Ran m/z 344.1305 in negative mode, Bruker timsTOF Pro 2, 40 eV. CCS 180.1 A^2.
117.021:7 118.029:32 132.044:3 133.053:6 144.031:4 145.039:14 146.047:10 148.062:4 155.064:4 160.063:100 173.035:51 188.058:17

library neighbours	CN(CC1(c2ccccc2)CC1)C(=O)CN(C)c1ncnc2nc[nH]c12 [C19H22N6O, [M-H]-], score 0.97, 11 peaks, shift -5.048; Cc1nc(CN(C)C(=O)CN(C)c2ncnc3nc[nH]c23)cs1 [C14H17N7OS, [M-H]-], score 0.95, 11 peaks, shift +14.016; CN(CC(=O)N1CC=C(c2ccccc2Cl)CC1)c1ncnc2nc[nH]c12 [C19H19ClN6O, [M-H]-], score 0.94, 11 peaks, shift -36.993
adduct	[M-H]-
neutral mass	345.1372
candidate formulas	C17H22F3NOS (+1.0 ppm), C15H19N7OS (+1.7 ppm), C11H27N3O5S2 (-4.2 ppm), C14H29ClFNOS2 (+4.2 ppm); 61 CHNOPSFCl formulas within 10 ppm
formula	C15H19N7OS
fragments	188.058 C8H6N5O-, 173.035 C7H3N5O-, 160.063 C7H6N5-, 146.047 C6H4N5-, 117.021 C5HN4-
groups	amide; imidazole; thiazole; pyrimidine
smiles	CCc1nc(CN(C)C(=O)CN(C)c2ncnc3nc[nH]c23)cs1
